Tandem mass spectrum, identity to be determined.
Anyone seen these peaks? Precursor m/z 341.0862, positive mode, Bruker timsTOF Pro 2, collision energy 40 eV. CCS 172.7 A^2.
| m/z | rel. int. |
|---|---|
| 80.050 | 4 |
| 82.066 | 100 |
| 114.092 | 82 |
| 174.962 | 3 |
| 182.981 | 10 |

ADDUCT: [M+H]+
FORMULA: C15H21BrN2O2
GROUPS: amide, methoxy, tertiary amine, benzene ring, pyrrolidine, aryl bromide
SMILES: COC1CC(C(=O)NCc2cc(Br)ccc2C)N(C)C1
